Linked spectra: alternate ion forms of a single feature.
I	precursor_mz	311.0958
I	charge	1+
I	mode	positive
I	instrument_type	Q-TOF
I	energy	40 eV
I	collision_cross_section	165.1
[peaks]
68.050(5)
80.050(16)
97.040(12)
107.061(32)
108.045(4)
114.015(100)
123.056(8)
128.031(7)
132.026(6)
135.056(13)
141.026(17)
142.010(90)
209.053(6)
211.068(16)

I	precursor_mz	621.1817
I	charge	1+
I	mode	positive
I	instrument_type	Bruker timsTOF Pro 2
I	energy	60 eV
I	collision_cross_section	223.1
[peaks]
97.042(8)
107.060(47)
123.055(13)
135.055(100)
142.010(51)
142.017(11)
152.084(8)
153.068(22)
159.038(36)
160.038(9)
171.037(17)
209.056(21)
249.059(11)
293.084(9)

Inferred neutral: 310.0885 from 311.0958 as [M+H]+; 310.0872 from 621.1817 as [2M+H]+
What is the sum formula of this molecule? C13H12F2N4O3
Annotate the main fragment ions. from the [M+H]+ precursor, 211.068 C10H9F2N2O+; 142.010 C6H2F2NO+; 141.026 C6H3F2N2+; 114.015 C5H2F2N+; 107.061 C6H7N2+
Report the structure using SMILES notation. O=C(NC1COCC1Oc1cn[nH]c1)c1ncc(F)cc1F
